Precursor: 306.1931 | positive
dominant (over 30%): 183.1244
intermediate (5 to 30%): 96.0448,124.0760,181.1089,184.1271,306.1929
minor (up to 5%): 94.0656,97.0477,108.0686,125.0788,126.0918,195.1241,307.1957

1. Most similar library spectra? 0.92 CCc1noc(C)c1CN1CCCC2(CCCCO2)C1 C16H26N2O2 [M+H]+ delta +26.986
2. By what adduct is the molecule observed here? [M+H]+
3. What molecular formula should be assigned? C15H23N5O2
4. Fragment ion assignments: 183.1244 C8H15N4O+, 181.1089 C8H13N4O+, 124.0760 C7H10NO+, 96.0448 C5H6NO+
5. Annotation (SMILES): CCc1noc(C)c1CN1CC(OC)C(c2cn(C)nn2)C1
6. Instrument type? Bruker timsTOF Pro 2
7. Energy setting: 20 eV
8. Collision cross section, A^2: 173.2
